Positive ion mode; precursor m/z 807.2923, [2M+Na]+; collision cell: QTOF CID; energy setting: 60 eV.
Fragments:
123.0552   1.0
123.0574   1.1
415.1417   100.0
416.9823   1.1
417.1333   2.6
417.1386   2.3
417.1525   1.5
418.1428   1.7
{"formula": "C18H24N4O4S", "precursor_ion": "C36H48N8NaO8S2+", "smiles": "CCOc1ccc(S(=O)(=O)N2CCN(C(=O)c3cnn(C)c3C)CC2)cc1"}
